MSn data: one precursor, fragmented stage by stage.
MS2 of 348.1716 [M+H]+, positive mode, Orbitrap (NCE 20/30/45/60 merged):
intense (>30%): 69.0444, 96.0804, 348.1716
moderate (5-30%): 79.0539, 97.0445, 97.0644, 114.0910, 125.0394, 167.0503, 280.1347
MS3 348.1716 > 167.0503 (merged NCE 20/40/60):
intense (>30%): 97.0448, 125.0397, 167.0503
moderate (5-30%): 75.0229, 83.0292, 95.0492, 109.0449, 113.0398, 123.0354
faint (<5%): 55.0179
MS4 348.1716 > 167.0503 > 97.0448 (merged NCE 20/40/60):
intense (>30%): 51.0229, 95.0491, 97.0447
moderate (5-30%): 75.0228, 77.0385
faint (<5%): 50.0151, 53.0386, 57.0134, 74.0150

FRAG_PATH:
C18H23FN3O3+ -(C9H15N3O)-> C9H8FO2+ -(C3H2O2)-> C6H6F+
Question: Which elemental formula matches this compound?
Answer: C18H22FN3O3
Question: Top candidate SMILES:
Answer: O=C(CCOc1ccccc1F)NC1CC(Cn2ccnc2)CC1O
